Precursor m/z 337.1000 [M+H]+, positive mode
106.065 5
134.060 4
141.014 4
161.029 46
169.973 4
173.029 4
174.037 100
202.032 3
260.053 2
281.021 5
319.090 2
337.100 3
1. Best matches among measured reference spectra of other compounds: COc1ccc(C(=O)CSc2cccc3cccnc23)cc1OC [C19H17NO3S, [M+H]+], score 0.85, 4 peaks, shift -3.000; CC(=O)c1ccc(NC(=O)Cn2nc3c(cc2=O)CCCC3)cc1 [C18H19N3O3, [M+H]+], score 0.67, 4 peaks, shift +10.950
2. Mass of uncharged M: 336.0932
3. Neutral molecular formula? C19H16N2O2S
4. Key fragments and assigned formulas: 174.037 C10H8NS+; 173.029 C10H7NS+; 161.029 C9H7NS+; 134.060 C8H8NO+; 106.065 C7H8N+
5. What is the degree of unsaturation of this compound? 13
6. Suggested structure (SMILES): CC(=O)Nc1ccc(C(=O)CSc2cccc3cccnc23)cc1
7. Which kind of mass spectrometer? Orbitrap ID-X
8. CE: NCE 45%
